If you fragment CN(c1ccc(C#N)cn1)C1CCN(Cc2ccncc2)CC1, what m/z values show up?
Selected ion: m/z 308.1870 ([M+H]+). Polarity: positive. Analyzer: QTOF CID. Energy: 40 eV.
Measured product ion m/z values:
- over 30%: 92.051 [C6H6N+] / 175.124 [C11H15N2+]
- 5 to 30%: 80.051 [C5H6N+] / 106.066 [C7H8N+] / 119.062 [C7H7N2+] / 121.077 [C7H9N2+] / 186.103 [C11H12N3+]
- up to 5%: 94.066 [C6H8N+] / 107.061 [C6H7N2+] / 133.077 [C8H9N2+] / 146.097 [C10H12N+] / 148.111
